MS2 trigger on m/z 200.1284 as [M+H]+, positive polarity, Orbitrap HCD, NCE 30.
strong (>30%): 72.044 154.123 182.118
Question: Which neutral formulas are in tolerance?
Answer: C10H17NO3 (+1.4 ppm)
Question: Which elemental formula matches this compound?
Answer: C10H17NO3
Question: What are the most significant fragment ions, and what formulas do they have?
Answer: 182.118 C10H16NO2+, 154.123 C9H16NO+, 72.044 C3H6NO+
Question: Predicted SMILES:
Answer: CN(C)C(=O)C1CCC(C(=O)O)CC1
